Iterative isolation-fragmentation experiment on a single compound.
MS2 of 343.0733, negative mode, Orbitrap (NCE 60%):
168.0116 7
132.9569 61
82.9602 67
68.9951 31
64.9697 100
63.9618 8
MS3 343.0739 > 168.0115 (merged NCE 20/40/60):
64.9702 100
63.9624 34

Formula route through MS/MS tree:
C15H14F3N2O2S- -(C8H8F3N)-> C7H6NO2S-
{"adduct": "[M-H]-", "formula": "C15H15F3N2O2S", "smiles": "NC(c1ccccc1)C(NS(=O)(=O)C(F)(F)F)c1ccccc1"}
